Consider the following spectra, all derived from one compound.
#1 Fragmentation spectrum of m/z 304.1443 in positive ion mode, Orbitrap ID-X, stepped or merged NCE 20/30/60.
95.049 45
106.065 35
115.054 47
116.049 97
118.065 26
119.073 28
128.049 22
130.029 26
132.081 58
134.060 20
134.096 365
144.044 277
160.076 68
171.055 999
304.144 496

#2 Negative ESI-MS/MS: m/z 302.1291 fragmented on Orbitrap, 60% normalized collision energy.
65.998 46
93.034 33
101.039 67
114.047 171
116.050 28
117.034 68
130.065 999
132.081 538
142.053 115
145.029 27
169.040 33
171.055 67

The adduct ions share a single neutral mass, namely 303.1370 from 304.1443 as [M+H]+, 303.1364 from 302.1291 as [M-H]-.
formula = C19H17N3O
fragments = from the [M-H]- precursor, 142.053 C9H6N2-; 132.081 C9H10N-; 130.065 C9H8N-; 117.034 C8H5O-; 114.047 C9H6-
smiles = CC1CN(C(=O)c2cn[nH]c2-c2ccccc2)c2ccccc21
